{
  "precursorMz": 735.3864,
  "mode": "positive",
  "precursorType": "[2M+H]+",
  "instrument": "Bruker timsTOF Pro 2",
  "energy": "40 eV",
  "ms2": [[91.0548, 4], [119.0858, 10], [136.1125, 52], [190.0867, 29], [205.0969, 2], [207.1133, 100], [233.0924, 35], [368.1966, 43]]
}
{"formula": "C21H25N3O3", "fragments": "368.1966 C21H26N3O3+, 233.0924 C12H13N2O3+, 207.1133 C11H15N2O2+, 190.0867 C11H12NO2+, 136.1125 C9H14N+", "diagnostic_ions": "91.0548 = benzyl/tropylium", "rdbe": "11", "smiles": "CC(CNC(=O)NCCCN1C(=O)COc2ccccc21)c1ccccc1"}
